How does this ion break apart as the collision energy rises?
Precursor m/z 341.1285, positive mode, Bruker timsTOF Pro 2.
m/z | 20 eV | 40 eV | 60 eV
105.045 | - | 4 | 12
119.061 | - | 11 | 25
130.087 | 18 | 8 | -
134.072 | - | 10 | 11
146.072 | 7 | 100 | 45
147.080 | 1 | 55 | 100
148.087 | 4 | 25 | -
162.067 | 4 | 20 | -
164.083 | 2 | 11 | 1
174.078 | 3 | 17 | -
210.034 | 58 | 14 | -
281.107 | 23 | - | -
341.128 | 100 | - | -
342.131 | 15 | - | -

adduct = [M+H]+
formula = C14H20N4O4S
smiles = CCCN(CC(=O)OC)S(=O)(=O)c1cnc2c(c1)c(C)nn2C
